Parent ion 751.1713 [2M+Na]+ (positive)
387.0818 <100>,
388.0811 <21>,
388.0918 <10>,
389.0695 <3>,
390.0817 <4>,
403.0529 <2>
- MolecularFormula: C17H20N2O3S2
- Instrument: Bruker timsTOF Pro 2
- CE: 40 eV
- Collision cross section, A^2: 260.4
